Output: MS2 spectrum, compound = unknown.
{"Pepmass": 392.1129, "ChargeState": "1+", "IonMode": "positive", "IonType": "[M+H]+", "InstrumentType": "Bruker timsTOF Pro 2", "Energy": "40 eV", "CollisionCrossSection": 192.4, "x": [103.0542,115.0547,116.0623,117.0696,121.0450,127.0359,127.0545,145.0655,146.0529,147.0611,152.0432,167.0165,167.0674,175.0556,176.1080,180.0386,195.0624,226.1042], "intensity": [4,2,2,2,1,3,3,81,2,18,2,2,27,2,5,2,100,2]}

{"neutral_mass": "391.1054", "precursor_ion": "C20H20F2NO3S+", "fragments": "195.0624 C11H9F2O+, 167.0674 C10H9F2+, 127.0545 C10H7+, 103.0542 C8H7+", "formula": "C20H19F2NO3S", "smiles": "CN(C(=O)c1ccc(C2(C)CC2(F)F)cc1)C1CS(=O)(=O)c2ccccc21"}
